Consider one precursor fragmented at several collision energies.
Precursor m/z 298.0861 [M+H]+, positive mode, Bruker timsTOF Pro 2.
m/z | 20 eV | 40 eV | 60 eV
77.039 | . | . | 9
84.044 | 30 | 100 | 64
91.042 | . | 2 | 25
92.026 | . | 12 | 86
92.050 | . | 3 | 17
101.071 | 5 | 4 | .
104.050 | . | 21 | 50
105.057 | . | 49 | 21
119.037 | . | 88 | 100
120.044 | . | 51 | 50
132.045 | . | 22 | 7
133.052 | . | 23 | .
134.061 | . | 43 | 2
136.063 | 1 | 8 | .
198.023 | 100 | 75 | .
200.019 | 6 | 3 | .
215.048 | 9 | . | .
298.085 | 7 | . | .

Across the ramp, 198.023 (C8H8NO3S+) is the base peak at the low end and 119.037 (C7H5NO+) at the high end.
Formula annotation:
C12H15N3O4S
Please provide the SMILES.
CS(=O)(=O)Nc1ccccc1C(=O)NC1CNC(=O)C1
